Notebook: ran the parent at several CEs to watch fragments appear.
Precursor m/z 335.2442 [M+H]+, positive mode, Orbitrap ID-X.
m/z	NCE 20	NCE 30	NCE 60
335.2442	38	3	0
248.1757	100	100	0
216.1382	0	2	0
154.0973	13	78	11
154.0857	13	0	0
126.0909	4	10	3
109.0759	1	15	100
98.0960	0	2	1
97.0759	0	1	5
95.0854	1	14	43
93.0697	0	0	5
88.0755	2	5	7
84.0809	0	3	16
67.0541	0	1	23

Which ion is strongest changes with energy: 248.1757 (C14H22N3O+) at the low end, 109.0759 (C6H9N2+) at the high end.
Assigned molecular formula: C18H30N4O2. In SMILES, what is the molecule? Cc1cc(C)n(CC(=O)NCC2(N3CCOCC3)CCCCC2)n1.
